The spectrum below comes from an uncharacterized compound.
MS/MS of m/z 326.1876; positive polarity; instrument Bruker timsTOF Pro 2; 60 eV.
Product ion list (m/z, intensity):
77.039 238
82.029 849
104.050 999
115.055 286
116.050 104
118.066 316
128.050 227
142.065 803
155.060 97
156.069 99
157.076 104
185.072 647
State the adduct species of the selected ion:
[M+H]+
Neutral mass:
325.1790
Best-matching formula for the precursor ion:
C19H24N3O2+
Label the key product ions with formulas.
185.072 C11H9N2O+, 157.076 C10H9N2+, 118.066 C8H8N+, 116.050 C8H6N+, 77.039 C6H5+
Propose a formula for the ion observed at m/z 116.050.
C8H6N+
Neutral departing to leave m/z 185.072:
C8H15NO
What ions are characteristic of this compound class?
77.039 = phenyl
Deduce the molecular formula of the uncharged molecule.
C19H23N3O2
Degree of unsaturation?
10
Functional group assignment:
amide; benzene ring; morpholine; pyrimidine
Enter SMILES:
CC1(C)CN(C(=O)c2cnc(-c3ccccc3)nc2)CC(C)(C)O1
